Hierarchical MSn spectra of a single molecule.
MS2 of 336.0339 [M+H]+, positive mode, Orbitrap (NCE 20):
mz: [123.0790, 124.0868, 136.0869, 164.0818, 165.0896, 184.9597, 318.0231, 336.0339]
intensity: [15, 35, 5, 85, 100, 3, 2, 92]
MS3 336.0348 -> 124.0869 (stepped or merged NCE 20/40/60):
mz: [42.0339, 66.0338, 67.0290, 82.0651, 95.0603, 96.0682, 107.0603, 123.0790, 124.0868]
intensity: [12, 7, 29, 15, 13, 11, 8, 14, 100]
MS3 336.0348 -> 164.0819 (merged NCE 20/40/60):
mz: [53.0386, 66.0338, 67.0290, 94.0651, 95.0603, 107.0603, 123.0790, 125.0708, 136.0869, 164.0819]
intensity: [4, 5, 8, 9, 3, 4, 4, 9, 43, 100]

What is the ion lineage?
C14H15BrN3O2+ -(C8H5BrO2)-> C6H10N3+
C14H15BrN3O2+ -(C6H5BrO)-> C8H10N3O+
Formula: C14H14BrN3O2. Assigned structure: C(Oc1ccc(Br)cc1)C(=O)Nc1nc(C)cc(C)n1.
